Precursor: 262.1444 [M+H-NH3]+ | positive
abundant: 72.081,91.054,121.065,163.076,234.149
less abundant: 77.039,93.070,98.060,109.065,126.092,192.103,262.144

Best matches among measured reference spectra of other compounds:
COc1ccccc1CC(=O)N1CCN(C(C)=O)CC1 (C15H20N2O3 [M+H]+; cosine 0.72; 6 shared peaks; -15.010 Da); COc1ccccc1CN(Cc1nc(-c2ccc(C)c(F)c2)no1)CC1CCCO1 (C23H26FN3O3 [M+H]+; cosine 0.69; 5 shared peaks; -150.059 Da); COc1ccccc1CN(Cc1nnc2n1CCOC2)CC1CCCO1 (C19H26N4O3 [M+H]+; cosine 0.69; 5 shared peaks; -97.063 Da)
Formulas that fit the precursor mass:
C15H22N2O3 (+2.3 ppm), C13H19FN6 (-6.7 ppm), C8H19FN8O2 (+7.8 ppm); 13 CHNOPSFCl formulas within 10 ppm
Elemental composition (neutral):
C15H22N2O3
Which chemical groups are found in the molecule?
amide; benzene ring
What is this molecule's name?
2,2-dimethyl-3-[3-(3-methylphenoxy)propanamido]propanamide
Please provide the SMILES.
Cc1cccc(OCCC(=O)NCC(C)(C)C(N)=O)c1
Instrument:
Bruker timsTOF Pro 2
Collision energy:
20/40/60 eV combined
CCS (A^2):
164.3
